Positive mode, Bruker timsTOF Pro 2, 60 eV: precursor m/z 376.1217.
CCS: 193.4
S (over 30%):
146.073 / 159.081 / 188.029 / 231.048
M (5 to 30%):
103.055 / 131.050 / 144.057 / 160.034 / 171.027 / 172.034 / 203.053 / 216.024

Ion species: [M+H]+. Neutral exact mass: 375.1140. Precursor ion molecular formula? C19H22NO5S+. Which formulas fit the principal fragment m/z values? 231.048 C13H11O2S+; 216.024 C12H8O2S+; 203.053 C12H11OS+; 188.029 C11H8OS+; 172.034 C11H8S+; 171.027 C11H7S+; 160.034 C10H8S+. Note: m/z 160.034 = C10H8S+. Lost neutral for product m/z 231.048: C6H11NO3. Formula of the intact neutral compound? C19H21NO5S. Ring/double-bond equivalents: 10. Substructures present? carboxylic acid, amide, methoxy, benzene ring, morpholine, thiophene. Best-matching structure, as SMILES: COc1ccc(-c2cc(C(=O)N3CC(C)OC(C(=O)O)C3)sc2C)cc1.
